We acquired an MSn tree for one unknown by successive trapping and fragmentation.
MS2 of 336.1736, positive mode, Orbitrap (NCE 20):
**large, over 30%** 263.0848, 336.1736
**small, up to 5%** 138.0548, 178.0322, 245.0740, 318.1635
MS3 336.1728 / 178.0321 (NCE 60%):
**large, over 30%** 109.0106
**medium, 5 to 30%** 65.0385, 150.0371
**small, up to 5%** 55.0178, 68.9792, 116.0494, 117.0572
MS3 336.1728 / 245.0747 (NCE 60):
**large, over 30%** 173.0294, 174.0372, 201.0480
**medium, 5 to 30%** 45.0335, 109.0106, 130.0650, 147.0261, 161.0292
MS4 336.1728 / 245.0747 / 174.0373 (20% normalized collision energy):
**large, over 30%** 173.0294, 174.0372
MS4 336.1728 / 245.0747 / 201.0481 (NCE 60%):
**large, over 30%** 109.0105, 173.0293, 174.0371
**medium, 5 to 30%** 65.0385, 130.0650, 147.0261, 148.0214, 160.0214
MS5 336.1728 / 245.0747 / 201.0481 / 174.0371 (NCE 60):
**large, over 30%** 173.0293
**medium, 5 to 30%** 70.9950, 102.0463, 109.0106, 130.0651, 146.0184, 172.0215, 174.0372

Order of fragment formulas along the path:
C17H26N3O2S+, minus C8H18N2O gives C9H8NOS+
C17H26N3O2S+, minus C4H13NO gives C13H13N2OS+, minus C3H5NO gives C10H8NS+
C17H26N3O2S+, minus C4H13NO gives C13H13N2OS+, minus C2H4O gives C11H9N2S+, minus CHN gives C10H8NS+
What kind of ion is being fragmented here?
[M+H]+
Give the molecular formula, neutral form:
C17H25N3O2S
Report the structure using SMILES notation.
CCN(CC)CCNC(=O)CC1CSc2ccccc2NC1=O
